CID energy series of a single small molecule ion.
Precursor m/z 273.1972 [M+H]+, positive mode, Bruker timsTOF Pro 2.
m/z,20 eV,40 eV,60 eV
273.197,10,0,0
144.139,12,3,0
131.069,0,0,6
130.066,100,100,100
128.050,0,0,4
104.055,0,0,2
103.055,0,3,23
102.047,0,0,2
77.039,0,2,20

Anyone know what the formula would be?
C17H24N2O
Write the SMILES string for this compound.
C1CC(CC)(CO)CCN1Cc1ccc2cc[nH]c2c1
